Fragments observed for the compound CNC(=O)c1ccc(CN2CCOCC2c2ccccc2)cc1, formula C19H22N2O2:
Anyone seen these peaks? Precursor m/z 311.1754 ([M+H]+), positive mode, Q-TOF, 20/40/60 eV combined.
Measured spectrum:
311.1761; 32 C19H23N2O2+
280.1334; 2 C18H18NO2+
268.1334; 5 C17H18NO2+
191.1186; 27 C11H15N2O+
162.0923; 2 C10H12NO+
148.0766; 54 C9H10NO+
120.0817; 100 C8H10N+
119.0736; 3 C8H9N+
118.0422; 5 C8H6O+
107.0499; 5 C7H7O+
105.0670; 5
91.0548; 7 C7H7+
90.0470; 6 C7H6+
77.0390; 3 C6H5+
Collision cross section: 179.4
